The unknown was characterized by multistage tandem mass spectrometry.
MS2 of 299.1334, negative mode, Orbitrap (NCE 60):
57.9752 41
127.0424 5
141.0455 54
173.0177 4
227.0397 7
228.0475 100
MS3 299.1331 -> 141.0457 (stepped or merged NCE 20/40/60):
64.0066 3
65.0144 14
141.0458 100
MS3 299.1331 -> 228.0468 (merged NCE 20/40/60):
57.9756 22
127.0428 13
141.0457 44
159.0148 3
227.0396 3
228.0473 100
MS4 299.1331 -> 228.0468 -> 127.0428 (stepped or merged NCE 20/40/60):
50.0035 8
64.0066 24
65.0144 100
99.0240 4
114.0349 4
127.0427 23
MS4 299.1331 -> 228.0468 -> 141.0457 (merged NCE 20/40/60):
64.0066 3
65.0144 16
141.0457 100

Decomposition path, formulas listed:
C16H19N4S- -(C5H11)-> C11H8N4S-
adduct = [M-H]-
formula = C16H20N4S
smiles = c1[nH]c2ccccc2c1-c1nnc(SCCC(C)C)n1C
